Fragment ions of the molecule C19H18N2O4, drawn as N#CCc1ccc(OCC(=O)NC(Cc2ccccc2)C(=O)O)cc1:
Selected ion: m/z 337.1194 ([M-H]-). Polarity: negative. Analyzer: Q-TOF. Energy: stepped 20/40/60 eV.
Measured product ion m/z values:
# tall (30-100%)
132.046 [C8H6NO-], 204.067 [C11H10NO3-], 337.120 [C19H17N2O4-]
# medium (5-30%)
103.055 [C8H7-], 113.012 [C4H3NO3-], 119.051 [C8H7O-], 144.046 [C9H6NO-], 147.045 [C9H7O2-], 164.071 [C9H10NO2-], 172.040 [C10H6NO2-], 174.056 [C10H8NO2-], 189.067 [C10H9N2O2-]
Collision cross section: 180.3
